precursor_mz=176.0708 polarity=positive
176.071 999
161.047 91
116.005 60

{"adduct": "[M+H]+", "formula": "C10H9NO2", "smiles": "COc1c[nH]c(=O)c2ccccc12", "name": "4-methoxy-2h-isoquinolin-1-one", "instrument": "Orbitrap ID-X", "collision_energy": "NCE 20%"}
